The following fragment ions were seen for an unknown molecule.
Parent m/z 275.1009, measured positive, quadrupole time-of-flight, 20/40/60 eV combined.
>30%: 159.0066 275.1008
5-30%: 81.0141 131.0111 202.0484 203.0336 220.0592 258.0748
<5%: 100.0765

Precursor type [M+H]+; M(neutral) = 275.1009 - 1.0073 = 274.0936 Da.
Candidate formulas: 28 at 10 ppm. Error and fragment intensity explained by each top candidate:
C7H19N2O7P +2.3 ppm, 96%
C8H15N6O3P -2.6 ppm, 96%
C12H13F3N2O2 +2.6 ppm, 100%
C10H10N8O2 +3.5 ppm, 96%
C14H14N2O4 -6.3 ppm, 96%
Chosen: C12H13F3N2O2. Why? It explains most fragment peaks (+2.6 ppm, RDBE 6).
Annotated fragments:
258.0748 C12H11F3NO2+, loss of ammonia (H3N)
220.0592 C9H9F3NO2+, loss of C3H5N
203.0336 C9H6F3O2+, loss of C3H8N2
202.0484 C9H7F3NO+, loss of C3H7NO
159.0066 C7H2F3O+, loss of C5H12N2O
131.0111 C6H2F3+, loss of C6H12N2O2
Substructures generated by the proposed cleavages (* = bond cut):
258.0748 *CC1CN(C(=O)c2c(F)cc(F)cc2F)CCO1
220.0592 *OCCN(*)C(=O)c1c(F)cc(F)cc1F
159.0066 *C(=O)c1c(F)cc(F)cc1F
131.0111 *c1c(F)cc(F)cc1F
Taken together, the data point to c1(F)cc(F)c(C(=O)N2CCOC(CN)C2)c(F)c1 (C12H13F3N2O2).
Be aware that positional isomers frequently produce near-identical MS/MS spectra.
